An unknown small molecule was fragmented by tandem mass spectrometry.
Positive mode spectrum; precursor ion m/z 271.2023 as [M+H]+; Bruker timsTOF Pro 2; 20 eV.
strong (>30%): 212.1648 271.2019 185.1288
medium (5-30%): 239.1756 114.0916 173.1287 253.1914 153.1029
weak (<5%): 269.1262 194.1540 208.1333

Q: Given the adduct [M+H]+, what is the neutral mass? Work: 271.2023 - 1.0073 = 270.1950 Da.
For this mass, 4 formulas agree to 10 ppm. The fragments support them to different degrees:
C14H26N2O3 +2.5 ppm, 93%
C12H23FN6 -6.7 ppm, 0%
C14H26F4 -7.6 ppm, 0%
C7H23FN8O2 +8.2 ppm, 3%
Fragment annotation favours C14H26N2O3, with a +2.5 ppm error and RDBE of 3.
Observed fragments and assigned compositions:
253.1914 C14H25N2O2+, loss of water (H2O)
239.1756 C13H23N2O2+, loss of methanol (CH4O)
212.1648 C12H22NO2+, loss of C2H5NO
194.1540 C12H20NO+, loss of C2H7NO2
185.1288 C9H17N2O2+, loss of C5H10O
173.1287 C8H17N2O2+, loss of C6H10O
153.1029 C8H13N2O+, loss of C6H14O2
114.0916 C6H12NO+, loss of C8H15NO2
Here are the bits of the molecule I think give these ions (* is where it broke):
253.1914 *C1(CCN2CCCC2(COC)C(=O)NC)CCC1
239.1756 *CC1(C(=O)NC)CCCN1CCC1(O)CCC1
212.1648 *C1(COC)CCCN1CCC1(O)CCC1
194.1540 *C1(CCN2CCCC2(*)COC)CCC1
All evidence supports C14H26N2O3 with the connectivity CNC(=O)C1(COC)CCCN1CCC1(O)CCC1.
The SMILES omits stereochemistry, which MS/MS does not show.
